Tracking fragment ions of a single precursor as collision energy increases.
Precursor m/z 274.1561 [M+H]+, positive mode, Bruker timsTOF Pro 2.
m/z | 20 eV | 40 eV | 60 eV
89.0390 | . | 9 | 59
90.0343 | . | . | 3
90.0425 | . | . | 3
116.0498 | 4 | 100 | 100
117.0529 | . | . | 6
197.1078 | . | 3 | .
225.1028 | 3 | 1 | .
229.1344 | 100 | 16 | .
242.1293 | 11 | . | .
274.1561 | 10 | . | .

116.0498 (C8H6N+) becomes the base peak at high energy, while 229.1344 (C14H17N2O+) holds that role at low energy.
Fragments	242.1293 C14H16N3O+; 229.1344 C14H17N2O+; 116.0498 C8H6N+; 89.0390 C7H5+
Formula	C15H19N3O2
Smiles	c1cc(CN2CCCC2(COC)C(N)=O)ccc1C#N
